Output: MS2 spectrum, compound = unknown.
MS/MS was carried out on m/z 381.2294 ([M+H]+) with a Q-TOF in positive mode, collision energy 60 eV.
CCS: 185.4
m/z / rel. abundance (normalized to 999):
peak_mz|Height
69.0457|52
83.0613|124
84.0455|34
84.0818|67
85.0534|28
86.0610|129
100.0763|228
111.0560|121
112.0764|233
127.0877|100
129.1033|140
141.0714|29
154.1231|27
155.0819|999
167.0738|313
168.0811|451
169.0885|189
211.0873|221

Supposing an [M+H]+ ion, M works out to 381.2294 - 1.0073 = 380.2221 Da.
44 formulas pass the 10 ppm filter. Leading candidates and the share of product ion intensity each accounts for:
C22H28N4O2 +2.4 ppm, 100%
C12H26F2N10O2 +3.4 ppm, 91%
C14H32N6O4S +4.1 ppm, 99%
C15H25FN10O +6.4 ppm, 94%
Fragment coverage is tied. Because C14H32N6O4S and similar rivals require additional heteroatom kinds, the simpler C22H28N4O2 is chosen (+2.4 ppm; RDBE 11).
Explaining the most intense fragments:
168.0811 C12H10N+, loss of C10H19N3O2
167.0738 C12H9N+, loss of C10H20N3O2
155.0819 C7H11N2O2+, loss of C15H18N2
112.0764 C6H10NO+, loss of C16H19N3O
100.0763 C5H10NO+, loss of C17H19N3O; methylene-morpholinium
These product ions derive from CC1CC(N2CCOCC2)CN1C(=O)NCc1cccc(-c2cccnc2)c1, molecular formula C22H28N4O2.
